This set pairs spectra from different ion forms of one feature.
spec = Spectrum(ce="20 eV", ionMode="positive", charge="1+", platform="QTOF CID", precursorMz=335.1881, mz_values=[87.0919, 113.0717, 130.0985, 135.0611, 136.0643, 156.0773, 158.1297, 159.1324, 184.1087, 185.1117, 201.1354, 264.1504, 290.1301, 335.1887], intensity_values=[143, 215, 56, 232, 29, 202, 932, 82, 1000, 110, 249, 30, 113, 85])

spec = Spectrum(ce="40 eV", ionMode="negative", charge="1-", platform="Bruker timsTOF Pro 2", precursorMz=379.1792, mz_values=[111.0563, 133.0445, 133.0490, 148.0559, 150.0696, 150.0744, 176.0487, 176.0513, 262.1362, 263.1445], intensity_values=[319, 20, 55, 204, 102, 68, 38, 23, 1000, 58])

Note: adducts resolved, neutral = 334.1808 from 335.1881 as [M+H]+; 334.1810 from 379.1792 as [M+HCOO]-.
Predicted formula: C17H23FN4O2
Which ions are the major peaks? from the [M+H]+ precursor, 201.1354 C8H17N4O2+; 184.1087 C8H14N3O2+; 158.1297 C7H16N3O+; 135.0611 C9H8F+; 113.0717 C5H9N2O+
Predicted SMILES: CCNC(=O)N1CCC(NC(=O)NC2CCc3ccc(F)cc32)C1
